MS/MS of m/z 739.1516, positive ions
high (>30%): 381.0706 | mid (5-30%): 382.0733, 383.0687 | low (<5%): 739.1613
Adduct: [2M+Na]+
Neutral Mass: 358.0810
Formula: C18H18N2O2S2
Instrument: Bruker timsTOF Pro 2
Collision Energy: stepped 20/40/60 eV
Ccs: 264.0
